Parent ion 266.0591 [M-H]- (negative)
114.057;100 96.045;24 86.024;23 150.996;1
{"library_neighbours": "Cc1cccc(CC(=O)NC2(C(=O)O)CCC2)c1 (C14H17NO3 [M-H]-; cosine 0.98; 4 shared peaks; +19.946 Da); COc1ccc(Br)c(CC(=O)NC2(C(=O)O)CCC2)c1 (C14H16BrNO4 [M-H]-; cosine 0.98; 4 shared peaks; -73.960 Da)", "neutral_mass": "267.0662", "formula": "C13H14ClNO3", "smiles": "O=C(Cc1ccccc1Cl)NC1(C(=O)O)CCC1", "instrument": "Bruker timsTOF Pro 2", "collision_energy": "40 eV", "ccs": "165.2"}
